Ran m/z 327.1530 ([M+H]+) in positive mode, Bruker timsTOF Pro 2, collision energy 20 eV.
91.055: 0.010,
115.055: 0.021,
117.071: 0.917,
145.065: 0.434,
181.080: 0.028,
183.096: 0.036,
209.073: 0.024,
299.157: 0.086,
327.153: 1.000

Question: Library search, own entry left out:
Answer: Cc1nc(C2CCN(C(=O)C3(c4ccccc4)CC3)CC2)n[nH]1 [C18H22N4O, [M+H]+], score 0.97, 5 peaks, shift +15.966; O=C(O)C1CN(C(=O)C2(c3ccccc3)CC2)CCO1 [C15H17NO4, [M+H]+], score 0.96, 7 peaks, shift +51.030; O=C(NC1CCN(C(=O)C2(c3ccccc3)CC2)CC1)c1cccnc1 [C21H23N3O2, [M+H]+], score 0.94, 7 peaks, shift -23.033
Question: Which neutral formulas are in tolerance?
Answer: C19H22N2OS (+1.3 ppm), C20H23O2P (+6.6 ppm), C13H27ClN2O3S (+8.1 ppm), C12H27N2O4PS (+8.6 ppm); 44 CHNOPSFCl formulas within 10 ppm
Question: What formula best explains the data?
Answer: C19H22N2OS
Question: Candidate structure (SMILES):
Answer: C1(C(=O)N2CCC(c3nc(C)cs3)CC2)(c2ccccc2)CC1
Question: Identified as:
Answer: 4-(4-methyl-1,3-thiazol-2-yl)-1-(1-phenylcyclopropanecarbonyl)piperidine
